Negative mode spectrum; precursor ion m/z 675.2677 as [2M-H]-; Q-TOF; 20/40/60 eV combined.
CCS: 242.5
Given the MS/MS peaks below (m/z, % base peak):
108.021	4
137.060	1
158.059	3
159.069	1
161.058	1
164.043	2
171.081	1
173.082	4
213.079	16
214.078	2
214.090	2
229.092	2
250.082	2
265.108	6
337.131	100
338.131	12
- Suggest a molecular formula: C18H18N4O3
- Structure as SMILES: COc1ccc(OC(C)C(=O)Nc2cccc(-c3nnc[nH]3)c2)cc1
